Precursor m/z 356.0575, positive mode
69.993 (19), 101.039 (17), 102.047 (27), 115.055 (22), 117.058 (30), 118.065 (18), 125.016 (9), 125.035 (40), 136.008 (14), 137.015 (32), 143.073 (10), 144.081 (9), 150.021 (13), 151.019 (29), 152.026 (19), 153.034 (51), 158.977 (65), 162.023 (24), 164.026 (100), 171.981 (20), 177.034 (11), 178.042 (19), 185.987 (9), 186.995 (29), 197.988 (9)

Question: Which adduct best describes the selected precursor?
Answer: [M+H]+
Question: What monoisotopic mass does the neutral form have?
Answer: 355.0490
Question: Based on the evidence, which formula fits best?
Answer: C15H15Cl2N3O3
Question: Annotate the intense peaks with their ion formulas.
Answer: 164.026 C9H7ClN+, 158.977 C7H5Cl2+, 137.015 C8H6Cl+, 125.035 C5H5N2O2+, 102.047 C8H6+
Question: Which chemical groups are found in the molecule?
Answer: urea; benzene ring; morpholine; aryl chloride
Question: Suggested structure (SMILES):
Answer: Cc1cc(NC(=O)N2CCOC(c3ccc(Cl)c(Cl)c3)C2)no1
Question: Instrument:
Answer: Bruker timsTOF Pro 2
Question: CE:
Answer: 60 eV
Question: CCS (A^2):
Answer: 179.1
